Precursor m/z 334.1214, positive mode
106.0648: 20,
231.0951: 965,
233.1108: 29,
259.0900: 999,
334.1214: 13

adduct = [M+H]+
formula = C16H19N3O3S
fragments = 259.0900 C14H15N2OS+, 231.0951 C13H15N2S+
name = ({[(3-cyano-6-ethyl-5,6,7,8-tetrahydro-2-quinolinyl)sulfanyl]acetyl}amino)acetic acid
smiles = CCC1CCc2nc(SCC(=O)NCC(=O)O)c(C#N)cc2C1
instrument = Orbitrap ID-X
collision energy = 30% (normalized)
